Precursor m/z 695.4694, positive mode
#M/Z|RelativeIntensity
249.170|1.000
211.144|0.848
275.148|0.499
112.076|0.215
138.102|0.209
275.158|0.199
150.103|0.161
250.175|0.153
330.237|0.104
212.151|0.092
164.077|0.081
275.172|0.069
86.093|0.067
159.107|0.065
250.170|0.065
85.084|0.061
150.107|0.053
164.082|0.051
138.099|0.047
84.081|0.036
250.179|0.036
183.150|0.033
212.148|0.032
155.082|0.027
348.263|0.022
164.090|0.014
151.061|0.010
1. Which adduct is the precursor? [2M+H]+
2. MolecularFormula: C18H29N5O2
3. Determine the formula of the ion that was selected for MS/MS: C36H59N10O4+
4. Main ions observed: 249.170 C13H21N4O+, 211.144 C11H19N2O2+, 183.150 C10H19N2O+, 164.082 C8H10N3O+, 150.103 C8H12N3+, 138.102 C7H12N3+, 112.076 C6H10NO+, 84.081 C5H10N+
5. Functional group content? amide, urea, piperidine, pyrazole
6. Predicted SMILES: Cc1c(C2CC2)n[nH]c1NC(=O)C1CCCN(C(=O)NCC(C)C)C1
7. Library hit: N3-(3-cyclopropyl-4-methyl-1H-pyrazol-5-yl)-N1-(2-methylpropyl)piperidine-1,3-dicarboxamide
8. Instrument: Bruker timsTOF Pro 2
9. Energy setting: 60 eV
10. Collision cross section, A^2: 272.9
